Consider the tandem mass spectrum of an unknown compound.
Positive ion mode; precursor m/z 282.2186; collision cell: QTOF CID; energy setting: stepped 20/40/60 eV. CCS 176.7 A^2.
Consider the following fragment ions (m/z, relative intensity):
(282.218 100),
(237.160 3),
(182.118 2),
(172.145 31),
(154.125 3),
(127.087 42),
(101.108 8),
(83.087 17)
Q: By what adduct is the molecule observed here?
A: [M+H]+
Q: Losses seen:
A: C2H7N (dimethylamine or ethylamine) to 237.160
Q: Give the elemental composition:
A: C15H27N3O2
Q: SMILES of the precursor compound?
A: CC1CCC(C(=O)N2CN(CCN(C)C)C(=O)C2C)C1
Q: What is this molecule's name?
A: 3-[2-(dimethylamino)ethyl]-5-methyl-1-(3-methylcyclopentanecarbonyl)imidazolidin-4-one
